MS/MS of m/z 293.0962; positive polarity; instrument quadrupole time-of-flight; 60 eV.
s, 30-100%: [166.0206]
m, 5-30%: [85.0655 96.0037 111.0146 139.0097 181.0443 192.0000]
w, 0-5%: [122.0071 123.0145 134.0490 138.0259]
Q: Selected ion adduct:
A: [M+H]+
Q: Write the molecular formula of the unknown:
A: C14H16N2O3S
Q: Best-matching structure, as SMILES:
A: COc1cccc2sc(NC(=O)C3CCCCO3)nc12
